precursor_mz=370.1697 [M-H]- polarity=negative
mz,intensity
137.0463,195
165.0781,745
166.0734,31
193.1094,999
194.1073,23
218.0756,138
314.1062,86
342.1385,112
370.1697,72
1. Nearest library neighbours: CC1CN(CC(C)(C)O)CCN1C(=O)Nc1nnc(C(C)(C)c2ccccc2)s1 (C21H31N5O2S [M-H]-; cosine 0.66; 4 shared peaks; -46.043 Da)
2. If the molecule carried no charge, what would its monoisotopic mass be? 371.1780
3. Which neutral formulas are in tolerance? C11H29N7O3S2 (-1.0 ppm), C19H25N5OS (-2.7 ppm), C10H24F2N9O2P (+3.0 ppm), C16H28F3NO3S (+7.5 ppm), C22H29NS2 (+7.6 ppm); 56 CHNOPSFCl formulas within 10 ppm
4. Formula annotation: C19H25N5OS
5. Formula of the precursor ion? C19H24N5OS-
6. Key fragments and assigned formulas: 342.1385 C17H20N5OS-; 218.0756 C11H12N3S-
7. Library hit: 4-cyclopropyl-N-[5-(1-phenylpropyl)-1,3,4-thiadiazol-2-yl]piperazine-1-carboxamide
8. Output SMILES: c1ccccc1C(CC)c1nnc(NC(=O)N2CCN(C3CC3)CC2)s1
9. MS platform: Bruker timsTOF Pro 2
10. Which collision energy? 40 eV
11. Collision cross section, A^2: 255.4
